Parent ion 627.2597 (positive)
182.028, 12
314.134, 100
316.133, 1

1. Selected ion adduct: [2M+H]+
2. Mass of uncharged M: 313.1260
3. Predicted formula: C14H20FN3O2S
4. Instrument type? Bruker timsTOF Pro 2
5. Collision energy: 20 eV
6. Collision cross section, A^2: 238.7
